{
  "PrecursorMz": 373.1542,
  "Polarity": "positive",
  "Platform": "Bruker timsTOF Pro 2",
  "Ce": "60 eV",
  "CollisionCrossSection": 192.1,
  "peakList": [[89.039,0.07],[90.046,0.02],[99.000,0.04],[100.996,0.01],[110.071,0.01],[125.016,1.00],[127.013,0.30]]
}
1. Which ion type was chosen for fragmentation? [M+H]+
2. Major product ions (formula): 125.016 C7H6Cl+; 89.039 C7H5+
3. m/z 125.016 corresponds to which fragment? C7H6Cl+
4. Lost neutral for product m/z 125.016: C11H16N6O
5. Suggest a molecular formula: C18H21ClN6O
6. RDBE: 11
7. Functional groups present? amide, benzene ring, pyrazole, aryl chloride
8. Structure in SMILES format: Cc1nn(Cc2ccccc2Cl)c(C)c1C(=O)NC(C)c1ncn(C)n1
